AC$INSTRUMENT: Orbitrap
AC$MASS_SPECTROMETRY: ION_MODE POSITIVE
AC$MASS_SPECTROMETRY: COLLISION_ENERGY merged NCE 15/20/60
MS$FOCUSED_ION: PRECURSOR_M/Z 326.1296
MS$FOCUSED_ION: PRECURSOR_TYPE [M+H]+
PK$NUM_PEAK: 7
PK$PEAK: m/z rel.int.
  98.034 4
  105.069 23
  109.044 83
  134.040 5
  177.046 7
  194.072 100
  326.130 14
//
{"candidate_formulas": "C15H20ClF4N (+0.9 ppm), C10H20FN5O4S (+1.0 ppm), C18H16FN3O2 (-1.0 ppm), C12H22Cl2FN5 (-4.0 ppm), C13H19N5O3S (+4.5 ppm); 24 CHNOPSFCl formulas within 5 ppm", "formula": "C18H16FN3O2", "fragments": "194.072 C9H9FN3O+, 109.044 C7H6F+, 105.069 C8H9+", "smiles": "Cc1ccc(CC(=O)Nc2nnc(Cc3ccc(F)cc3)o2)cc1"}
